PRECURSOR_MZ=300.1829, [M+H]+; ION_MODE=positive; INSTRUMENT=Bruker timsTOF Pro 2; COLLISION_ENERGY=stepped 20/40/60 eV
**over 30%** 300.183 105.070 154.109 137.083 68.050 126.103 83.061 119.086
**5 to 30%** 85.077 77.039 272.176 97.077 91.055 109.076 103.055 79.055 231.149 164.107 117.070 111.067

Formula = C16H21N5O
Smiles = Cc1ccccc1CCC(=O)NC1CNCC1n1ccnn1
